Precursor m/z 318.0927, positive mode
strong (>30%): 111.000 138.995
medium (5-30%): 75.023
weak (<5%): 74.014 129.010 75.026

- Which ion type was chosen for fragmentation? [M+H]+
- MolecularFormula: C14H20ClNO3S
- What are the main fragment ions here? 138.995 C7H4ClO+; 111.000 C6H4Cl+; 75.023 C6H3+; 74.014 C6H2+
- Connectivity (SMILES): CCC(CC)(CNC(=O)c1cccc(Cl)c1)S(C)(=O)=O
- Instrument: Bruker timsTOF Pro 2
- Energy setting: 60 eV
- Collision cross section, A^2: 170.3
